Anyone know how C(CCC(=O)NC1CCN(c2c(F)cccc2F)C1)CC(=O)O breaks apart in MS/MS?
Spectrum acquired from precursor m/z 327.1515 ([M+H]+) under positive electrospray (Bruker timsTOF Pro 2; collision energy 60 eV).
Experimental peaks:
83.0497:5 95.0298:4 100.0189:4 113.0206:6 120.0253:18 127.0362:3 140.0318:100 142.0477:17 148.0315:12 154.0471:4 180.0629:6 182.0785:23
CCS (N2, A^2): 171.1
